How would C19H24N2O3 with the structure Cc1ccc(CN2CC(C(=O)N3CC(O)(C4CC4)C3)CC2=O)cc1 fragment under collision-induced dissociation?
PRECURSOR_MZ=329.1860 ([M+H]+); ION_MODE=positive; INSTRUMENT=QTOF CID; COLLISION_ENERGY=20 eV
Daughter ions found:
**above 30% of base peak** 105.070
**5-30%** 329.187 225.124
**below 5%** 237.124 196.097
Ion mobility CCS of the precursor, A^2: 184.1
